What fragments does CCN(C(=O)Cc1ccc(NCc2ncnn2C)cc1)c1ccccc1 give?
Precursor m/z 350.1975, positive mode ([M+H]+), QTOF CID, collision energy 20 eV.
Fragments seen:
m/z: 267.1498; Int: 100
m/z: 350.1982; Int: 55
m/z: 201.1138; Int: 24
m/z: 84.0558; Int: 13
m/z: 229.1090; Int: 13
m/z: 122.0965; Int: 3
